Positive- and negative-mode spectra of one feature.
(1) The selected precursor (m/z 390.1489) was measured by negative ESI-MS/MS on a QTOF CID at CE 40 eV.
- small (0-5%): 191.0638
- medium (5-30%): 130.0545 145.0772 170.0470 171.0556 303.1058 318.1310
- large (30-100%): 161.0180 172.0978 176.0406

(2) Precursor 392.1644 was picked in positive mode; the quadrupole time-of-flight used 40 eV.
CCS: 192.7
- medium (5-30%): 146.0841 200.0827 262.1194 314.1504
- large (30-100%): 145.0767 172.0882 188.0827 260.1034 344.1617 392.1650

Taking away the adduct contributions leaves 391.1562 from 390.1489 as [M-H]-, 391.1571 from 392.1644 as [M+H]+.
1. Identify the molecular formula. C19H25N3O4S
2. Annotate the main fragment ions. from the [M+H]+ precursor, 344.1617 C18H22N3O4+; 314.1504 C17H20N3O3+; 260.1034 C13H14N3O3+; 200.0827 C11H10N3O+; 145.0767 C9H9N2+
3. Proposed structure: CSCc1nc2ccccc2n1CC(=O)N(CCC(=O)O)C1CCOCC1
